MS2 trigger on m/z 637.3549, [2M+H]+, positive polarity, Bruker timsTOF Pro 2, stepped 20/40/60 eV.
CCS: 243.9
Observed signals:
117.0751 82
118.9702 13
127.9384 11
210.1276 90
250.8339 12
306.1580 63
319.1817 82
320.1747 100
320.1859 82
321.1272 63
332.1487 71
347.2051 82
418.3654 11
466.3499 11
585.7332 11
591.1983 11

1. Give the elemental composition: C18H23FN2O2
2. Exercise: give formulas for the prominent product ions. 319.1817 C18H24FN2O2+, 210.1276 C15H16N+
3. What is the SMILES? O=C(C1C2CNCC21)N1CCC(OCc2ccc(F)cc2)CC1
